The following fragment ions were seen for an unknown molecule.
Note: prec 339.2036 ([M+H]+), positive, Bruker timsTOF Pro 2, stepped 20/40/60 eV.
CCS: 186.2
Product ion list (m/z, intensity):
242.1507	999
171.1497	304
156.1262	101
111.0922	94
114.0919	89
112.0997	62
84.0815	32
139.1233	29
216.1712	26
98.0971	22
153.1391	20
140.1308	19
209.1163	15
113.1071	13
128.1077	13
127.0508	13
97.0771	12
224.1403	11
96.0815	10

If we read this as [M+H]+, the neutral should be 339.2036 - 1.0073 = 338.1963 Da.
Formula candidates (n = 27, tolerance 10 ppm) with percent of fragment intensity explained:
C16H26N4O4 +2.7 ppm, 95%
C14H28F2N4OS +3.4 ppm, 92%
C10H27N8O3P +5.8 ppm, 95%
Rather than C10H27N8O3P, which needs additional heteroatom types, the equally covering C16H26N4O4 is selected (+2.7 ppm, RDBE 6).
Candidate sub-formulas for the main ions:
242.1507 C11H20N3O3+, loss of C5H7NO
171.1497 C9H19N2O+, loss of C7H8N2O3
156.1262 C8H16N2O+, loss of C8H11N2O3
114.0919 C6H12NO+, loss of C10H15N3O3
111.0922 C6H11N2+, loss of C10H16N2O4
Parts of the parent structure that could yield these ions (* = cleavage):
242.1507 *C(=O)NC(=O)CN1CCN(CC(C)O)CC1C
171.1497 *CN1CCN(CC(C)O)CC1C
156.1262 *N1CCN(CC(C)O)CC1C
Note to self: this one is O=C(NCc1ccco1)NC(=O)CN1CCN(CC(C)O)CC1C, C16H26N4O4.
